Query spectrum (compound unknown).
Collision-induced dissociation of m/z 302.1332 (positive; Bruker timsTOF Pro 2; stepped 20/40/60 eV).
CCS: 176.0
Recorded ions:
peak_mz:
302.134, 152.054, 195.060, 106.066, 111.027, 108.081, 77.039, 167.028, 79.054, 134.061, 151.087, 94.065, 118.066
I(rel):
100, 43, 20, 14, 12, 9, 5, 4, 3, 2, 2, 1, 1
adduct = [M+H]+
fragments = 195.060 C9H11N2OS+, 152.054 C8H10NS+, 111.027 C6H7S+, 108.081 C7H10N+, 106.066 C7H8N+
formula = C16H19N3OS
smiles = C1(NC(=O)c2cc(C)c(C)cn2)CCCc2nc(C)sc21
